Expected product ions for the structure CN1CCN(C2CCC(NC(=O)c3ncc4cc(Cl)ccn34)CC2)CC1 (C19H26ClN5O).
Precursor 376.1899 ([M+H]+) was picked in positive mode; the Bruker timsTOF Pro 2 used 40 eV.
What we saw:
MINOR [below 5%]: 99.0928 [C5H11N2+]; 197.0121
MODERATE [5-30%]: 81.0709 [C6H9+]; 151.0064 [C7H4ClN2+]; 153.0226 [C7H6ClN2+]; 181.1708 [C11H21N2+]; 196.0283 [C8H7ClN3O+]; 276.0907 [C14H15ClN3O+]; 376.1903 [C19H27ClN5O+]
MAJOR [above 30% of base peak]: 101.1081 [C5H13N2+]; 179.0015 [C8H4ClN2O+]; 224.1764 [C12H22N3O+]
